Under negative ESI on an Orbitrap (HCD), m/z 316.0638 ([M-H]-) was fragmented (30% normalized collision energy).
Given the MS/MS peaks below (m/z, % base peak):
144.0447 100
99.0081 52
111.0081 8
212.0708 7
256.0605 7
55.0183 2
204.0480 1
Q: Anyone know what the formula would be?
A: C16H15NO4S
Q: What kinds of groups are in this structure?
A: carboxylic acid, lactam, ketone, thioether, benzene ring
Q: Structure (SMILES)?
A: N12CCSC1=C(C(=O)c1ccccc1)CC(CC(=O)O)C2=O
